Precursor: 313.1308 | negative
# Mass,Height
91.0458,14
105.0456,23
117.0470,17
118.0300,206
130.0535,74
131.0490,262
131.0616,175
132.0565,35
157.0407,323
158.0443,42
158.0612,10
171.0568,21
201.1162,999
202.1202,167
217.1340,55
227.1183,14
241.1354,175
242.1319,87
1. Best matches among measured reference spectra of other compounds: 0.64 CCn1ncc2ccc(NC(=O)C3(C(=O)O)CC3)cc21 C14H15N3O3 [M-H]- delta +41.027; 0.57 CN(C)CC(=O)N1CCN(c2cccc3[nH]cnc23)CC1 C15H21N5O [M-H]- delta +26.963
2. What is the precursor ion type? [M-H]-
3. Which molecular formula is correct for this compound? C16H18N4O3
4. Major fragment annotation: 201.1162 C11H13N4-; 157.0407 C9H5N2O-; 118.0300 C7H4NO-
5. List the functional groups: carboxylic acid, amide, benzene ring
6. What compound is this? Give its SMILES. CC(CC(=O)Nc1ccc(-n2cc(C(=O)O)nn2)cc1)C1CC1
7. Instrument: Bruker timsTOF Pro 2
8. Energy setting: 40 eV
9. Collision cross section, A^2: 181.8
